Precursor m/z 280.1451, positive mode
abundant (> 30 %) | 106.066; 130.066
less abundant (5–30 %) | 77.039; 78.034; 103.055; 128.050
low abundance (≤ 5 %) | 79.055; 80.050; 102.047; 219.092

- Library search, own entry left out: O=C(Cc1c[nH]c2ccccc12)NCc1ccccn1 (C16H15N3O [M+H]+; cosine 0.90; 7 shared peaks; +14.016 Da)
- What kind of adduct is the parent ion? [M+H]+
- Molecule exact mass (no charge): 279.1372
- What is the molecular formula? C17H17N3O
- Write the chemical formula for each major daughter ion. 130.066 C9H8N+; 128.050 C9H6N+; 106.066 C7H8N+; 78.034 C5H4N+; 77.039 C6H5+
- Name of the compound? 2-(1H-indol-3-yl)-N-[1-(pyridin-2-yl)ethyl]acetamide
- What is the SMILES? CC(NC(=O)Cc1c[nH]c2ccccc12)c1ccccn1
- Instrument: Bruker timsTOF Pro 2
- CE: 60 eV
- CCS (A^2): 164.5
